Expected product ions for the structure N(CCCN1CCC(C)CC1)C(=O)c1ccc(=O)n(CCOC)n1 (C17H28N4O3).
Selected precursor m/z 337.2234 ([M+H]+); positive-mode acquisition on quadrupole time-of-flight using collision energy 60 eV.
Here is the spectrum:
large (above 30% of base peak) | 151.051 [C7H7N2O2+]; 178.062 [C8H8N3O2+]; 181.061 [C8H9N2O3+]
medium (5-30%) | 80.013 [C4H2NO+]; 112.112 [C7H14N+]; 120.045; 121.040 [C6H5N2O+]; 122.035 [C5H4N3O+]; 122.048 [C6H6N2O+]; 123.019 [C5H3N2O2+]; 123.056 [C6H7N2O+]; 148.051 [C7H6N3O+]; 153.065 [C7H9N2O2+]; 206.093 [C10H12N3O2+]
small (below 5%) | 79.018; 93.045 [C5H5N2+]; 95.024 [C4H3N2O+]; 109.040 [C5H5N2O+]; 149.035 [C7H5N2O2+]; 150.067 [C7H8N3O+]
